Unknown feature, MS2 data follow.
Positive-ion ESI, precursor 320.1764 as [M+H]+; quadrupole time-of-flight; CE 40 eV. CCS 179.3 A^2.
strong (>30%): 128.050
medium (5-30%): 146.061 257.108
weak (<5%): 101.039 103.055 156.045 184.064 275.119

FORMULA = C20H21N3O
SMILES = O=C(NCC(c1ccccc1)N(C)C)c1nccc2ccccc12
